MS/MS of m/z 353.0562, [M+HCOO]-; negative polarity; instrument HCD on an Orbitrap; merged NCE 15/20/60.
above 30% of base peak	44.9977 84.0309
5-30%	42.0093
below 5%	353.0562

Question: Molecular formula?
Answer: C12H10ClFN6O
Question: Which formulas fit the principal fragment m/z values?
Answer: 84.0309 CH2N5-
Question: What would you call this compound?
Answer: N~1~-{[5-(3-chloro-4-fluorophenyl)furan-2-yl]methyl}-1H-tetrazole-1,5-diamine
Question: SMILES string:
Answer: Nc1nnnn1NCc1ccc(-c2ccc(F)c(Cl)c2)o1
